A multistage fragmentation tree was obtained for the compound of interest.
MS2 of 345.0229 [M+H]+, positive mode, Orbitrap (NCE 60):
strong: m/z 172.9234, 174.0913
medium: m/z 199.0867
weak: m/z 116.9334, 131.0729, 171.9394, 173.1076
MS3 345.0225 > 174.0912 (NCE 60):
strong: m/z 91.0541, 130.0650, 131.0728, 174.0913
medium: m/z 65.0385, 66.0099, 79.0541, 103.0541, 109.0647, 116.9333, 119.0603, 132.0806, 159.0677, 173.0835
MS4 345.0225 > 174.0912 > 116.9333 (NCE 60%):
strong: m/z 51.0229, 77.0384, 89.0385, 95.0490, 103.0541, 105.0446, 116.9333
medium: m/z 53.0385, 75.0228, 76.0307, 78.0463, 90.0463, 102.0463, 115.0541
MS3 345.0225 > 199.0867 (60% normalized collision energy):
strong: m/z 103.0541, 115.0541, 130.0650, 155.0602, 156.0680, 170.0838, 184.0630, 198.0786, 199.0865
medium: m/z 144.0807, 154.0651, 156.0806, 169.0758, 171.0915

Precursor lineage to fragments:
C16H14BrN2O2+ -(C4H3BrO)-> C12H11N2O+
formula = C16H13BrN2O2
name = 5-bromo-N-(2,6-dimethylquinolin-4-yl)furan-2-carboxamide
smiles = Cc1ccc2nc(C)cc(NC(=O)c3ccc(Br)o3)c2c1
